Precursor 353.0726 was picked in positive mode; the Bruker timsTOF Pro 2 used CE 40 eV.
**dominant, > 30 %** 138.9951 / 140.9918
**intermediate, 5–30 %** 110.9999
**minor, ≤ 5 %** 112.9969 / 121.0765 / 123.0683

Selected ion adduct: [M+H]+. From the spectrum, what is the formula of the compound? C16H17ClN2O3S. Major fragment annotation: 138.9951 C7H4ClO+; 121.0765 C7H9N2+; 110.9999 C6H4Cl+. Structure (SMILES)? CCS(=O)(=O)Nc1ccc(NC(=O)c2ccc(Cl)cc2)cc1C.
